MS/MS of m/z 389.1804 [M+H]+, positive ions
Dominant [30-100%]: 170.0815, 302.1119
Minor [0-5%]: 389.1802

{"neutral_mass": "388.1722", "candidate_formulas": "C17H23F3N4O3 (+2.3 ppm), C17H32ClF2O3P (-3.7 ppm), C14H30ClFN4O3S (+5.2 ppm), C13H19F3N10O (+9.2 ppm); 102 CHNOPSFCl formulas within 10 ppm", "formula": "C17H23F3N4O3", "fragments": "302.1119 C13H15F3N3O2+, 170.0815 C8H12NO3+", "smiles": "O=C(CCC(=O)N1CCCC(n2ccc(C(F)(F)F)n2)C1)N1CCOCC1", "instrument": "Bruker timsTOF Pro 2", "collision_energy": "20 eV", "ccs": "182.3"}
